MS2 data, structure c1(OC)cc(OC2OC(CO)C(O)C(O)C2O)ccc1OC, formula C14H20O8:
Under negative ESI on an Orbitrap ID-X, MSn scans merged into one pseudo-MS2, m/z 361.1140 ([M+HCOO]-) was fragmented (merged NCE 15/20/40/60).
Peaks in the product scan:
44.9978 | 999
71.0137 | 66
95.0138 | 38
101.0243 | 45
123.0087 | 117
138.0321 | 94
161.0452 | 72
361.1117 | 72
